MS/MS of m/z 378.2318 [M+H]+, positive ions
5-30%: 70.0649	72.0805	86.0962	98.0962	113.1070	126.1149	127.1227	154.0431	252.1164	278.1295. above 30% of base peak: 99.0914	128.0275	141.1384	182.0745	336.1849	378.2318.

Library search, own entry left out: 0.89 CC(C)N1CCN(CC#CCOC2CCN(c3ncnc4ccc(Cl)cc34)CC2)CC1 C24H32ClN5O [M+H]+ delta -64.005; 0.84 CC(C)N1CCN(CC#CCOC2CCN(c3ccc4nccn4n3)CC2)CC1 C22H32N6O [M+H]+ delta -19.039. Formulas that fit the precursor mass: C19H31N5OS (-1.1 ppm), C20H32N3O2P (+3.5 ppm), C16H32FN5O2S (-4.1 ppm); 16 CHNOPSFCl formulas within 5 ppm. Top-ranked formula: C19H31N5OS. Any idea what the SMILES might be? Cc1nnc(N2CCC(OCC#CCN3CCN(C(C)C)CC3)CC2)s1. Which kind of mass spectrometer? Orbitrap ID-X. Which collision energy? NCE 45.
